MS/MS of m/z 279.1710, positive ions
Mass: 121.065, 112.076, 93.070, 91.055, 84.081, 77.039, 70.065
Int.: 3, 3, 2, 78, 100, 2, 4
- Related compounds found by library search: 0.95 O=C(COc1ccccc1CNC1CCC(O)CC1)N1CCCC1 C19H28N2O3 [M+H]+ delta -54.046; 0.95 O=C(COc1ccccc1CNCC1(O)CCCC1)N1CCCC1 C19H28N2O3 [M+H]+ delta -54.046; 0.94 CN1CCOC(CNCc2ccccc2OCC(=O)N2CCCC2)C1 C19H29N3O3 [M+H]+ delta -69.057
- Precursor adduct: [M+H]+
- What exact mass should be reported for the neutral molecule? 278.1630
- Elemental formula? C15H22N2O3
- Which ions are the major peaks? 121.065 C8H9O+, 112.076 C6H10NO+, 91.055 C7H7+, 84.081 C5H10N+, 70.065 C4H8N+
- List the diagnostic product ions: 91.055 = benzyl/tropylium, 77.039 = phenyl, 70.065 = pyrrolinium (proline/pyrrolidine immonium)
- Annotated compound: 2-(2-{[(2-hydroxyethyl)amino]methyl}phenoxy)-1-(pyrrolidin-1-yl)ethan-1-one
- Suggested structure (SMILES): C1CCN(C(=O)COc2ccccc2CNCCO)C1
- MS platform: Bruker timsTOF Pro 2
- Which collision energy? 60 eV
- CCS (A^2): 165.9
